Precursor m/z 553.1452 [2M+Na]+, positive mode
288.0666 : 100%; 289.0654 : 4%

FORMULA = C13H15NO3S
RDBE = 7
INSTRUMENT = Bruker timsTOF Pro 2
COLLISION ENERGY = 20/40/60 eV combined
CCS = 217.3
